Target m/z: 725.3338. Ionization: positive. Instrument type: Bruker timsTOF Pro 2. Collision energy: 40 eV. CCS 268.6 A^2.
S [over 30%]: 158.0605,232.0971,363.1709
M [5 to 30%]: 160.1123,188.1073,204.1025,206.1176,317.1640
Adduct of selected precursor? [2M+H]+
Elemental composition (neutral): C22H22N2O3
Can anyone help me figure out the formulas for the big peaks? 363.1709 C22H23N2O3+, 232.0971 C13H14NO3+, 158.0605 C10H8NO+
functional_groups: carboxylic acid; amide; benzene ring; indole; piperidine
Inferred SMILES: Cc1ccc2cc(C(=O)N3CCC(C(=O)O)(c4ccccc4)CC3)[nH]c2c1
